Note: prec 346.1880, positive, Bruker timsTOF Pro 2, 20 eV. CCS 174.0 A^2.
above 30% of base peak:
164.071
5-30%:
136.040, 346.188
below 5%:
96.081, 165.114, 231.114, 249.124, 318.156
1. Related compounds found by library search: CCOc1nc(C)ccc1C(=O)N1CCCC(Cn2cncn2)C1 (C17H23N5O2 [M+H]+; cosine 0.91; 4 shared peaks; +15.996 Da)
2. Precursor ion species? [M+H]+
3. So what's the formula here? C17H23N5O3
4. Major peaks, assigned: 249.124 C13H17N2O3+; 164.071 C9H10NO2+; 136.040 C7H6NO2+; 96.081 C6H10N+
5. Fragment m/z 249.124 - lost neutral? C4H7N3
6. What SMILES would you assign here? CCOc1nc(C)ccc1C(=O)N1CCCC(O)(Cn2ccnn2)C1
